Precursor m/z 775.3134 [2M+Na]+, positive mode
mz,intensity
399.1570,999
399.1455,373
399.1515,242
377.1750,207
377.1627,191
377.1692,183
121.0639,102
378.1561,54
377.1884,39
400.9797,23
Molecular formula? C19H24N2O6
Rings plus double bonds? 9
Top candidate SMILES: COc1ccc(CN2CC(C(=O)N3CCOC(CC(=O)O)C3)CC2=O)cc1
MS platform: Bruker timsTOF Pro 2
Which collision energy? 20 eV
CCS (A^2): 249.6
